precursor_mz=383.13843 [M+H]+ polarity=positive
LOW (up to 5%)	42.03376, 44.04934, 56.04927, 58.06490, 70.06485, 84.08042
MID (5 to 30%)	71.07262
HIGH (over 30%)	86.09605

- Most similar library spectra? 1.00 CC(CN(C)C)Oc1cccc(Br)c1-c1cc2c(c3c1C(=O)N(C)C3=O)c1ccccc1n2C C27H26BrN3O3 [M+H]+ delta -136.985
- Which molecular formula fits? C19H19ClN6O
- SMILES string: CC(CN(C)C)Oc1nc(Nc2cc3cccc(Cl)c3cn2)cnc1C#N
- Instrument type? Orbitrap ID-X
- Which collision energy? NCE 60%
